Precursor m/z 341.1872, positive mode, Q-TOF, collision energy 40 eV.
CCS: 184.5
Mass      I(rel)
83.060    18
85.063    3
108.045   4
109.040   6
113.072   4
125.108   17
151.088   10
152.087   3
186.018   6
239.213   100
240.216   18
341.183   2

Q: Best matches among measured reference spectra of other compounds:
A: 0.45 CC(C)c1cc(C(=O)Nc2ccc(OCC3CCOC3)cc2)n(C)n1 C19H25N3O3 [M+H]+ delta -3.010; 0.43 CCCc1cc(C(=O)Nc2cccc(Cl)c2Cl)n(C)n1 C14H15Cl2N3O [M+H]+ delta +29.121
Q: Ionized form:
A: [M+Na]+
Q: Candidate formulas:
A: C15H30N2O3S (+0.8 ppm), C23H26O (-1.2 ppm), C18H26F4 (+2.9 ppm), C20H27FO2 (-4.8 ppm), C17H31ClO3 (+5.7 ppm); 15 CHNOPSFCl formulas within 10 ppm
Q: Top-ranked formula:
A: C15H30N2O3S
Q: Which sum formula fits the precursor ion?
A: C15H30N2NaO3S+
Q: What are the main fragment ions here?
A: 239.213 C14H27N2O+, 125.108 C7H13N2+, 113.072 C5H9N2O+, 108.045 C6H6NO+, 83.060 C4H7N2+
Q: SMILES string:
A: CC(C)CCC1CCCCN1C(=O)NC(C)CS(C)(=O)=O
Q: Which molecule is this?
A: N-(1-methanesulfonylpropan-2-yl)-2-(3-methylbutyl)piperidine-1-carboxamide
